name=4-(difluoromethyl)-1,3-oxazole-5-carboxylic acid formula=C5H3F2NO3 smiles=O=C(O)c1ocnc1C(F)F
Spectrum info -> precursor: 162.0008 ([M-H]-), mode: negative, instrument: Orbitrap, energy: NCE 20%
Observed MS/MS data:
Peak,m/z,Rel. Int.
1,70.993,0.111
2,91.000,0.124
3,98.004,0.103
4,118.010,1.000
